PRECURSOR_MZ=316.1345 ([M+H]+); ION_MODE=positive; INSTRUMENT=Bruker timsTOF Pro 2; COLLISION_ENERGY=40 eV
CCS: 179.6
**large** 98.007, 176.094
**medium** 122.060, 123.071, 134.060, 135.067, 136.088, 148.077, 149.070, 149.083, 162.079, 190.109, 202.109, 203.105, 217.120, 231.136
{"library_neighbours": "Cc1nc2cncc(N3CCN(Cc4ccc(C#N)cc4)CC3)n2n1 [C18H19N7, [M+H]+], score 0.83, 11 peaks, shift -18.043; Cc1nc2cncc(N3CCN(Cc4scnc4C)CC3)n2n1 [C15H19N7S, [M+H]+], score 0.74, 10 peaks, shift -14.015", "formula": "C14H17N7S", "rdbe": "10", "smiles": "Cc1nc2cncc(N3CCN(Cc4cncs4)CC3)n2n1", "name": "1-{2-methyl-[1,2,4]triazolo[1,5-a]pyrazin-5-yl}-4-[(1,3-thiazol-5-yl)methyl]piperazine"}
